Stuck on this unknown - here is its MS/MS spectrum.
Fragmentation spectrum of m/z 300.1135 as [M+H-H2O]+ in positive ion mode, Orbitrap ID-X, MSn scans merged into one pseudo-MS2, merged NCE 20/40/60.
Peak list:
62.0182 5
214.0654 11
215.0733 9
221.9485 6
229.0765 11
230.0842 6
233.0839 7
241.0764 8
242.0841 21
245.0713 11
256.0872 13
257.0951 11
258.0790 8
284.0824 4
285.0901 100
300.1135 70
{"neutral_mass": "317.1164", "precursor_ion": "C19H14N3O+", "fragments": "285.0901 C18H11N3O+, 256.0872 C17H10N3+, 242.0841 C17H10N2+", "neutral_losses": "CH3 (a methyl radical) to 285.0901", "formula": "C19H15N3O2", "rdbe": "14", "class": "N-alkylindoles", "groups": "imide; aniline nitrogen; benzene ring; indole", "smiles": "Cn1cc(C2=C(c3cccc(N)c3)C(=O)NC2=O)c2ccccc21", "name": "CP21R7"}
